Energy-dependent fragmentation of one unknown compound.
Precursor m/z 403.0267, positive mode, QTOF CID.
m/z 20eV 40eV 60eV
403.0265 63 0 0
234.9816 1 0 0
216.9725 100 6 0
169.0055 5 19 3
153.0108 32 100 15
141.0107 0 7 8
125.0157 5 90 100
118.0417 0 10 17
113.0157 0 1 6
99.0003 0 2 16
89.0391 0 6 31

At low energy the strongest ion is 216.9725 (C8H6ClO3S+), but at high energy 125.0157 (C7H6Cl+) outgrows it.
Q: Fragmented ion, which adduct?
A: [M+H]+
Q: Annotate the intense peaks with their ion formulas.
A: 216.9725 C8H6ClO3S+; 153.0108 C8H6ClO+; 125.0157 C7H6Cl+; 99.0003 C5H4Cl+; 89.0391 C7H5+
Q: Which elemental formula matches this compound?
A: C17H11ClN4O4S
Q: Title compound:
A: 5-chloro-N-[5-(3-cyanophenyl)-1,3,4-oxadiazol-2-yl]-2,3-dihydro-1-benzofuran-7-sulfonamide
Q: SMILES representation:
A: N#Cc1cccc(-c2nnc(NS(=O)(=O)c3cc(Cl)cc4c3OCC4)o2)c1
